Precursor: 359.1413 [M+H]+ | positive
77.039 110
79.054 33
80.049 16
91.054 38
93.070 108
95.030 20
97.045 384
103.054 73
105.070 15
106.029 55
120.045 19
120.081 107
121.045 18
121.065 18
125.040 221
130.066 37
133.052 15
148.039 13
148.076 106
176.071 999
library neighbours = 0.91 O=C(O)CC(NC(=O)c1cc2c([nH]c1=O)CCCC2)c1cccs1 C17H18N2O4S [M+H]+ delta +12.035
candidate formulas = C20H15FN6 (-0.6 ppm), C13H27ClN2O5S (+3.1 ppm), C19H19FN2O4 (+3.2 ppm), C10H24FN6O3PS (-3.4 ppm); 92 CHNOPSFCl formulas within 10 ppm
formula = C19H19FN2O4
fragments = 176.071 C10H10NO2+, 148.076 C9H10NO+, 120.081 C8H10N+, 106.029 C6H4NO+, 103.054 C8H7+, 97.045 C6H6F+, 91.054 C7H7+, 77.039 C6H5+
diagnostic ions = 91.054 = benzyl/tropylium, 77.039 = phenyl
smiles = O=C(O)CC(NC(=O)c1cc2c([nH]c1=O)CCCC2)c1ccc(F)cc1
instrument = Bruker timsTOF Pro 2
collision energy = 60 eV
ccs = 187.5
